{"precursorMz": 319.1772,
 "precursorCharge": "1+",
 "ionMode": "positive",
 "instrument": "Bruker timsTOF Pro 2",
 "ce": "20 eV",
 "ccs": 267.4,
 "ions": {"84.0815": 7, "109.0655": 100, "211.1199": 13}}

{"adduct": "[M+H]+", "formula": "C16H22N4O3", "fragments": "211.1199 C9H15N4O2+, 109.0655 C7H9O+, 84.0815 C5H10N+", "groups": "ester; methoxy; tertiary amine; piperidine; furan", "smiles": "CCc1ccc(CN2CCC(n3cc(C(=O)OC)nn3)CC2)o1"}
